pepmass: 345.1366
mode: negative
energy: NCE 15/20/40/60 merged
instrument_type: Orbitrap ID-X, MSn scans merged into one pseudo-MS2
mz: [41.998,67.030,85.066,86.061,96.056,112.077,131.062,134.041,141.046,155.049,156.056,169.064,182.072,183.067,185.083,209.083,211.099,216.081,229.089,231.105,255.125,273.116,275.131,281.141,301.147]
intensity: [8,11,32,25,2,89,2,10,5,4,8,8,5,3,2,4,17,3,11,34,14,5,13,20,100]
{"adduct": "[M-H]-", "formula": "C17H19FN4O3", "diagnostic_ions": "41.998 = cyanate", "smiles": "CC(C)(C(=O)O)C(=O)N1CCn2c(Cc3ccccc3F)nnc2C1"}
